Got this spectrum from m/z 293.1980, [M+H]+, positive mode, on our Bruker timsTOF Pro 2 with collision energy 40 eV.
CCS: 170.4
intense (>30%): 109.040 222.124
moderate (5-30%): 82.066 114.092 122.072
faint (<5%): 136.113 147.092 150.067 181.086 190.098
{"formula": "C15H24N4O2", "neutral_losses": "C4H9N (pyrrolidine) to 222.124", "groups": "amide, methoxy, tertiary amine, pyrrolidine, pyrazole", "smiles": "COC1CC(CN2CCCC2)N(C(=O)c2cn[nH]c2C)C1"}
